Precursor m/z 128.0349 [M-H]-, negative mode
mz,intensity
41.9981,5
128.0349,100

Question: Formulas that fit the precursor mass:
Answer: C5H7NO3 (-3.2 ppm)
Question: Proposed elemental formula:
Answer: C5H7NO3
Question: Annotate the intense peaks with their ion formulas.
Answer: 41.9981 CNO-
Question: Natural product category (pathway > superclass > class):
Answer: Amino acids and Peptides; Small peptides
Question: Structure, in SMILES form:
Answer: O=C1CCC(C(=O)O)N1
Question: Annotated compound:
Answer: L-Pyroglutamic acid
Question: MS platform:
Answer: Orbitrap ID-X
Question: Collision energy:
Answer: NCE 20/30/60 merged
